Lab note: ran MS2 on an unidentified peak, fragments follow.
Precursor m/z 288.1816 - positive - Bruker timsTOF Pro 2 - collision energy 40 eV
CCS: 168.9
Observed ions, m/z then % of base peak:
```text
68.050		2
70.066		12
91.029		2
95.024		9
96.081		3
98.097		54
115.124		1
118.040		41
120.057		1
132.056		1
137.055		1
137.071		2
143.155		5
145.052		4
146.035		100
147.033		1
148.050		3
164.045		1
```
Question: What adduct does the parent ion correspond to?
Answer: [M+H]+
Question: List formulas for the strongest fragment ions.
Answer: 146.035 C7H4N3O+; 118.040 C6H4N3+; 98.097 C6H12N+
Question: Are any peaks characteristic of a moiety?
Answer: 70.066 = pyrrolinium (proline/pyrrolidine immonium)
Question: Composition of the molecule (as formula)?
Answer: C15H21N5O
Question: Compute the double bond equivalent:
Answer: 8
Question: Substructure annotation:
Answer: amide, tertiary amine, pyridine, pyrrolidine, imidazole
Question: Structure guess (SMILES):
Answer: C1CC(N(CC)C(=O)c2cncc3nc[nH]c23)CN1CC
